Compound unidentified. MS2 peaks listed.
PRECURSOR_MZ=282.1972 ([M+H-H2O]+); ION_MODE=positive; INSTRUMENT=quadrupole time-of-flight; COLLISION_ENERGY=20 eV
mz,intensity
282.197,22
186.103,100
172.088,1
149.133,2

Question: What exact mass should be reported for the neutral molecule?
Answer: 299.1998
Question: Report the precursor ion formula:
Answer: C18H24N3+
Question: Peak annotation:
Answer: 186.103 C11H12N3+
Question: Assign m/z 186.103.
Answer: C11H12N3+
Question: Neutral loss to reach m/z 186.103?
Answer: C7H12
Question: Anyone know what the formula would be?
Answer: C18H25N3O
Question: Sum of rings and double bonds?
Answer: 8
Question: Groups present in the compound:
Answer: alcohol; nitrile; pyridine; pyrrolidine
Question: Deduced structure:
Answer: Cc1ccc(N2CCCC2C2CCCCC2(C)O)nc1C#N
